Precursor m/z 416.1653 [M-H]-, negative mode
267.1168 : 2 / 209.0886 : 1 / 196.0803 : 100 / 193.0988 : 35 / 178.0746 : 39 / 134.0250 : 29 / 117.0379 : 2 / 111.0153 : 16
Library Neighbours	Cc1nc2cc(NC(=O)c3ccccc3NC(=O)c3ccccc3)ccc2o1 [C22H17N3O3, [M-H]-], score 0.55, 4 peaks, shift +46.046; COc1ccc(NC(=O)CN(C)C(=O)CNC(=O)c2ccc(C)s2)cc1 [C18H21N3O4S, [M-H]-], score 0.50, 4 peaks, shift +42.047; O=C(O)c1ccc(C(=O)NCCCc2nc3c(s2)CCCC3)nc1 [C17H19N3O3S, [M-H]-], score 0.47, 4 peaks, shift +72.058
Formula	C21H27N3O4S
Fragments	196.0803 C10H14NOS-; 193.0988 C10H13N2O2-; 178.0746 C9H10N2O2-; 134.0250 C7H4NO2-; 111.0153 C5H5NS-
Smiles	COc1ccc(NC(=O)CN(C)C(=O)c2sc(NC(=O)C(C)(C)C)cc2C)cc1
Instrument	Bruker timsTOF Pro 2
Collision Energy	40 eV
Ccs	209.3
